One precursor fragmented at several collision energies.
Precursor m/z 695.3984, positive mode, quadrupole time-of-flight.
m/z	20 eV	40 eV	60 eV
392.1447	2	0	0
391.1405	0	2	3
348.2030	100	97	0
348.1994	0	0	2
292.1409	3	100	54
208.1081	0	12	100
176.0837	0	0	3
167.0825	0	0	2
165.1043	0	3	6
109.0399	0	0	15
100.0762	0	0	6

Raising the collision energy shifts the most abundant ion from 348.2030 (C17H26N5O3+) to 208.1081 (C10H14N3O2+).
Adduct: [2M+H]+
Fragments: 348.2030 C17H26N5O3+, 292.1409 C13H18N5O3+, 208.1081 C10H14N3O2+, 109.0399 C5H5N2O+
Formula: C17H25N5O3
Smiles: COC1CC(c2nc(C)no2)N(C(=O)c2cc(C)n(C(C)(C)C)n2)C1
